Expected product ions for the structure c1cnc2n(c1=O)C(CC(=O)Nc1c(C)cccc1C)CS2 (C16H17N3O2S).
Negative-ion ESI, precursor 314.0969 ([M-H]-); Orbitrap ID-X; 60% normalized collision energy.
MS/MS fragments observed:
41.998 3 CNO-
57.975 50
73.011 4 C3H5S-
83.991 3
95.024 5 C4H3N2O-
125.017 4 C5H5N2S-
125.989 6 C4H2N2OS-
126.996 27 C4H3N2OS-
133.040 4 C7H5N2O-
145.076 100
167.028 3 C7H7N2OS-
214.098 4
